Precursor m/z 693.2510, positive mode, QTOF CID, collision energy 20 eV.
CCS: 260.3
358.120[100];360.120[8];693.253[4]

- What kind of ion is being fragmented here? [2M+Na]+
- Formula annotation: C16H21N3O3S
